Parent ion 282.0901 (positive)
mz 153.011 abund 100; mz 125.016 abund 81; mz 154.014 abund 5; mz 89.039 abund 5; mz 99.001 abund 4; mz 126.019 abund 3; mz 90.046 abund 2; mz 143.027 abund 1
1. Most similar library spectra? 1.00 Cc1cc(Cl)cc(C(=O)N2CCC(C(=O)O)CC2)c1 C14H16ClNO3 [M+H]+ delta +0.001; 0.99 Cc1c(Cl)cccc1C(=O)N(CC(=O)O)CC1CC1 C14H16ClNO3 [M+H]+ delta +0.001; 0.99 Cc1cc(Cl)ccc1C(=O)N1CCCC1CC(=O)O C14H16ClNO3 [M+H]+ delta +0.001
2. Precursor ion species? [M+H]+
3. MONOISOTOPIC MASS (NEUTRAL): 281.0819
4. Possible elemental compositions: C7H16ClN7OS (+0.9 ppm), C14H16ClNO3 (+3.4 ppm), C12H13ClFN5 (-5.4 ppm), C12H12FN3O4 (+5.8 ppm); 34 CHNOPSFCl formulas within 10 ppm
5. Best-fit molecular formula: C14H16ClNO3
6. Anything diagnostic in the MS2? 125.016 = chlorobenzyl
7. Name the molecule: methyl 2-[1-(4-chloro-3-methylphenyl)-N-cyclopropylformamido]acetate
8. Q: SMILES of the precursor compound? COC(=O)CN(C(=O)c1ccc(Cl)c(C)c1)C1CC1
9. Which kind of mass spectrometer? Bruker timsTOF Pro 2
10. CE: 40 eV
11. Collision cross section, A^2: 230.4
